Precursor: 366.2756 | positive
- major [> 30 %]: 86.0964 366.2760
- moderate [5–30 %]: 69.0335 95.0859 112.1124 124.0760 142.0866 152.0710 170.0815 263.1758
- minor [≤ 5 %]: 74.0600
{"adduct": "[M+H]+", "neutral_mass": "365.2678", "formula": "C20H35N3O3", "rdbe": "5", "smiles": "CC(O)C(NC(=O)C1CC1)C(=O)NCC1(N2CCCCC2)CCCCC1", "instrument": "Bruker timsTOF Pro 2", "collision_energy": "20/40/60 eV combined", "ccs": "187.2"}
